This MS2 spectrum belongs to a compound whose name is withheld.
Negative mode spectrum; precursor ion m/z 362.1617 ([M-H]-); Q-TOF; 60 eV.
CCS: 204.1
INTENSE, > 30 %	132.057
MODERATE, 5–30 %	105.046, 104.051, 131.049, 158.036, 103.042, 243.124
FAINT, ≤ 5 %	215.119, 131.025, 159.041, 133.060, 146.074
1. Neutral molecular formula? C20H21N5O2
2. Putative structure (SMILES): O=C(Nc1ccc2[nH]ncc2c1)C1CCCN(C(=O)Nc2ccccc2)C1
